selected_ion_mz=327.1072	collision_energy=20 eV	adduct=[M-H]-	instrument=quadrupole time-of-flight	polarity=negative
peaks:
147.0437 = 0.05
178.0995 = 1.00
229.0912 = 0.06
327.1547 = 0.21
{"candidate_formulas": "C14H15F3N4O2 (-0.7 ppm), C13H20ClF3N2O2 (-6.3 ppm), C10H20N2O10 (+8.2 ppm), C8H18ClFN8O3 (-9.0 ppm), C11H19ClF2N4O3 (+9.5 ppm); 59 CHNOPSFCl formulas within 10 ppm", "formula": "C14H15F3N4O2", "smiles": "Cc1nc(C(=O)NC(CCO)C(F)F)nn1-c1ccc(F)cc1"}
